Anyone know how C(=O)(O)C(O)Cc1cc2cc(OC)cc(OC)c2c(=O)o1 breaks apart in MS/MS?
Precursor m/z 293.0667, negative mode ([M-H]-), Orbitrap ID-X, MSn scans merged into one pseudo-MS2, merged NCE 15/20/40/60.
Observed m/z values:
intense: 72.9930, 142.0424, 145.0295, 157.0658, 187.0761, 275.0550
moderate: 115.0554, 117.0345, 127.0553, 143.0502, 160.0529, 172.0529, 219.0658, 231.0655, 293.0656
faint: 44.9979, 89.0396, 116.0267, 144.0580, 201.0553
